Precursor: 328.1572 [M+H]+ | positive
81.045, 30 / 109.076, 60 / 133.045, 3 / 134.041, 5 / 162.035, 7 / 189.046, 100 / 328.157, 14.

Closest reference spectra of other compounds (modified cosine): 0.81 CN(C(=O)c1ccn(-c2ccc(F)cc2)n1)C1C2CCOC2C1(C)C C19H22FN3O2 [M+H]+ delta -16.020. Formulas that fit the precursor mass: C17H18FN5O (+1.2 ppm), C16H22FNO5 (+5.3 ppm), C13H24ClF2N3O2 (-7.9 ppm); 36 CHNOPSFCl formulas within 10 ppm. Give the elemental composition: C17H18FN5O. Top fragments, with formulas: 189.046 C10H6FN2O+, 109.076 C6H9N2+, 81.045 C4H5N2+. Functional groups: amide, benzene ring, pyrazole, aryl fluoride. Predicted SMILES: CCn1cc(CN(C)C(=O)c2c[nH]nc2-c2ccccc2F)cn1. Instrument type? Bruker timsTOF Pro 2. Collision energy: 20/40/60 eV combined. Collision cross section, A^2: 176.0.
